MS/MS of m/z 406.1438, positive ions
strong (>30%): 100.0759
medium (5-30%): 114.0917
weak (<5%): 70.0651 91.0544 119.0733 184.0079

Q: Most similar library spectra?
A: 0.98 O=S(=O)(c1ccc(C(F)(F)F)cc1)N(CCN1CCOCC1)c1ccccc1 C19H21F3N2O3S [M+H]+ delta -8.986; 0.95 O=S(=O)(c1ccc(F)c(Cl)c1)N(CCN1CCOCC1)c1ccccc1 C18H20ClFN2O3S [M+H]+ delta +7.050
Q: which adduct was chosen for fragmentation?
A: [M+H]+
Q: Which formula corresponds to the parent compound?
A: C19H23N3O5S
Q: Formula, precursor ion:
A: C19H24N3O5S+
Q: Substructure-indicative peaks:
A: 100.0759 = methylene-morpholinium
Q: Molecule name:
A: 4-methyl-N-[2-(morpholin-4-yl)ethyl]-3-nitro-N-phenylbenzene-1-sulfonamide
Q: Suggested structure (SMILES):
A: Cc1ccc(S(=O)(=O)N(CCN2CCOCC2)c2ccccc2)cc1[N+](=O)[O-]
Q: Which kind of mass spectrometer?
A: Bruker timsTOF Pro 2
Q: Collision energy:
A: 40 eV
Q: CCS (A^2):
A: 191.8
